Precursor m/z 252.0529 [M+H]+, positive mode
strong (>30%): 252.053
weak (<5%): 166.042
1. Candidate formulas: C10H10N3O3P (-1.4 ppm), C11H10ClN3O2 (-2.1 ppm), C8H13NO6S (-2.9 ppm), C5H10F4N3O2P (+3.8 ppm); 10 CHNOPSFCl formulas within 5 ppm
2. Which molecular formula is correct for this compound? C11H10ClN3O2
3. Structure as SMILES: CCc1nc(C(=O)O)nn1-c1ccccc1Cl
4. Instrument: Orbitrap ID-X
5. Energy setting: NCE 20%
